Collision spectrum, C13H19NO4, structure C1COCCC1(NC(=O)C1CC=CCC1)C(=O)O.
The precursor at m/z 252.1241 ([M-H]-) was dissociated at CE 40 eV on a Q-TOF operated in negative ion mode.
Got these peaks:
MAJOR, > 30 %	144.066
MODERATE, 5–30 %	208.134; 176.107
MINOR, ≤ 5 %	252.123; 206.118; 204.101; 150.093; 123.081
